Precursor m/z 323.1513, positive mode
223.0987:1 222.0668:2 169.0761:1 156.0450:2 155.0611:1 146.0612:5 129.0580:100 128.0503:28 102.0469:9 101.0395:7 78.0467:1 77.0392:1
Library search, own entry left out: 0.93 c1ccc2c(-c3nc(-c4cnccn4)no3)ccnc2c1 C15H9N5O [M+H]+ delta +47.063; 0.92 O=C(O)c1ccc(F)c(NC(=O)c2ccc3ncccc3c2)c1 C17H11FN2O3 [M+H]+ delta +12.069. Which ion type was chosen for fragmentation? [M+H]+. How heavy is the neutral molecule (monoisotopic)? 322.1430. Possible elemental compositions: C10H20ClFN8O (+2.4 ppm), C18H18N4O2 (+3.3 ppm), C13H24FN2O4P (-5.4 ppm), C11H23FN6S2 (+9.5 ppm); 37 CHNOPSFCl formulas within 10 ppm. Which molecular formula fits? C18H18N4O2. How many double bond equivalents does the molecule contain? 12. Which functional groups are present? amide, benzene ring, pyridine, pyrazole. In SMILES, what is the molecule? O=C(Nc1cnn(CC2CCCO2)c1)c1ccnc2ccccc12. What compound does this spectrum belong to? N-{1-[(oxolan-2-yl)methyl]-1H-pyrazol-4-yl}quinoline-4-carboxamide. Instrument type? Bruker timsTOF Pro 2. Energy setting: 60 eV.
